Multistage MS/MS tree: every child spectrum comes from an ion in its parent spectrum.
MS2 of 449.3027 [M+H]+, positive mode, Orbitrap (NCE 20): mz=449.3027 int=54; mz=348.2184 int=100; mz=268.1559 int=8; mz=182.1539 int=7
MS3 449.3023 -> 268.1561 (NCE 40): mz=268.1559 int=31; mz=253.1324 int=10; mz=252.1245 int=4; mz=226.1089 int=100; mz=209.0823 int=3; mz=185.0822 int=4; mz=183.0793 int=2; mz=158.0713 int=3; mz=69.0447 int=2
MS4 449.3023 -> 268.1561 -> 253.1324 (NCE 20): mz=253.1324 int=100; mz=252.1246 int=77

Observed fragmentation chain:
C26H37N6O+ -(C11H19NO)-> C15H18N5+ -(CH3)-> C14H15N5+
1. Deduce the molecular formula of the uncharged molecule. C26H36N6O
2. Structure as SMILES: C1CC(Nc2nccc(-c3ccc4nn(C)c(C(C)C)c4c3)n2)CCC1NC1CCOCC1
